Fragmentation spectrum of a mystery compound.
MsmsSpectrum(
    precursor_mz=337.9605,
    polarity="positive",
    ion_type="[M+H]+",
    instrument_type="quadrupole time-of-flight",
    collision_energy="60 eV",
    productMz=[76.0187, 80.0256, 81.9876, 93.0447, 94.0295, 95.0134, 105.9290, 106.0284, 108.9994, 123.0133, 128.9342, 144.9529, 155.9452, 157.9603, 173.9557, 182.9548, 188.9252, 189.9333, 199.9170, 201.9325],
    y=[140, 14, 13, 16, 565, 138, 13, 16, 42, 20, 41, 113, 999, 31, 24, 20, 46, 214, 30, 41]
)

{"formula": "C12H8BrN3O2S", "groups": "thioether, pyridine, furan, aryl bromide", "smiles": "Brc1ccc(SCc2noc(-c3ccco3)n2)nc1"}
